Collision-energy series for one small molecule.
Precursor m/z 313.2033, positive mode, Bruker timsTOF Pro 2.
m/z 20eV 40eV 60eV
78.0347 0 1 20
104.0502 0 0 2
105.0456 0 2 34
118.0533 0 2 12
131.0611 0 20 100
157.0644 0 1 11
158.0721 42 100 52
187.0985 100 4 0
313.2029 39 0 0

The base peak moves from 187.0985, C10H11N4+, at the lowest energy to 131.0611, C8H7N2+, at the highest.
Which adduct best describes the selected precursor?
[M+H]+
What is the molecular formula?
C18H24N4O
Output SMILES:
CC1(CNCc2ccnn2-c2ccccn2)CCOC1C1CC1
